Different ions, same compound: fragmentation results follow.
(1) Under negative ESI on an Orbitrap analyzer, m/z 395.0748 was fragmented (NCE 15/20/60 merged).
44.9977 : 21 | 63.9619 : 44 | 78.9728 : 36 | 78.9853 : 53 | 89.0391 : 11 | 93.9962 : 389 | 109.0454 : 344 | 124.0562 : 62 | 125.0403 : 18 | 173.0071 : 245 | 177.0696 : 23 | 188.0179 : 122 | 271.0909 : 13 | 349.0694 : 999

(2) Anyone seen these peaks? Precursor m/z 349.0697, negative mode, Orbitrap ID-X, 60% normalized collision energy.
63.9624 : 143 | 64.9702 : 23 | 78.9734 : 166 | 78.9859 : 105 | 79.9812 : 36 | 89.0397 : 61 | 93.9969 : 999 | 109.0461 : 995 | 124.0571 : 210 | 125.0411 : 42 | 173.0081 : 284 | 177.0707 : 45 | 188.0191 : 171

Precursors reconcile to 350.0766 from 395.0748 as [M+HCOO]-, 350.0770 from 349.0697 as [M-H]-.
formula	C13H19FN2O4S2
fragments	from the [M+HCOO]- precursor, 349.0694 C13H18FN2O4S2-; 109.0454 C7H6F-; 93.9962 CH4NO2S-; 78.9853 CH3O2S-; 63.9619 O2S-
smiles	Cc1ccc(S(=O)(=O)N2CCCC(NS(C)(=O)=O)C2)cc1F
